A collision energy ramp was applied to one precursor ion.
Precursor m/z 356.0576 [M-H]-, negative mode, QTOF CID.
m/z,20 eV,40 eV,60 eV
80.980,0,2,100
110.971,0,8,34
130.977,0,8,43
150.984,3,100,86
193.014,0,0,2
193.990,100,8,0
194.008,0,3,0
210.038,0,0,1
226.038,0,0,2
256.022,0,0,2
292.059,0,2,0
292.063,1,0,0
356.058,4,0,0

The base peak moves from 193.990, C6H3F3NOS-, at the lowest energy to 80.980, C4HS-, at the highest.
fragments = 193.990 C6H3F3NOS-, 150.984 C5H2F3S-, 130.977 C5HF2S-, 110.971 C5FS-, 80.980 C4HS-
formula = C16H14F3NO3S
smiles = s1cc(C(=O)NCC(C)(C(=O)O)c2ccccc2)c(C(F)(F)F)c1
